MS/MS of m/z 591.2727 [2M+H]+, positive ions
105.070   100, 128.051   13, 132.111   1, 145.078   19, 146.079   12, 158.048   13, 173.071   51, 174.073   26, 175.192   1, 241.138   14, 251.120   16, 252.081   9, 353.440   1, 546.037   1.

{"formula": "C17H17N3O2", "precursor_ion": "C34H35N6O4+", "fragments": "173.071 C10H9N2O+; 145.078 C9H9N2+; 105.070 C8H9+", "smiles": "Cc1ccc(Cc2noc(-c3noc4c3CCCC4)n2)cc1", "name": "3-{3-[(4-methylphenyl)methyl]-1,2,4-oxadiazol-5-yl}-4,5,6,7-tetrahydro-1,2-benzoxazole", "instrument": "Bruker timsTOF Pro 2", "collision_energy": "60 eV", "ccs": "229.3"}
